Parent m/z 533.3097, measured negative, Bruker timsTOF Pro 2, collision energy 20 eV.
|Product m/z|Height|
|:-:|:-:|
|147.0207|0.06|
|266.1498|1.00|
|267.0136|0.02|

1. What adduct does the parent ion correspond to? [2M-H]-
2. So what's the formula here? C13H21N3O3
3. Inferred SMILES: Cn1nc(C(=O)N2CCOC(C(C)(C)C)C2)cc1O
